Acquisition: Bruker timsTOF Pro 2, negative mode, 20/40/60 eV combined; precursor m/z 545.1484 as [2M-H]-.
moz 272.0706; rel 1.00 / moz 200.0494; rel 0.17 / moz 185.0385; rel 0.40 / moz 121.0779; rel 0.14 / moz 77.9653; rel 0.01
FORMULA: C10H15N3O4S
SMILES: CC(NS(=O)(=O)c1cnn(CC2CC2)c1)C(=O)O
